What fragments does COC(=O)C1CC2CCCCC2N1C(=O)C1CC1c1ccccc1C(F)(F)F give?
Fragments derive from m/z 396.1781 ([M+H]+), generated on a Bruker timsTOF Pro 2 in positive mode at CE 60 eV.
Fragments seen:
```text
81.070|143
88.040|158
115.055|95
116.063|139
124.113|636
127.055|83
144.058|634
145.046|319
164.044|138
165.052|484
173.041|114
185.058|66
193.047|1000
195.042|431
```
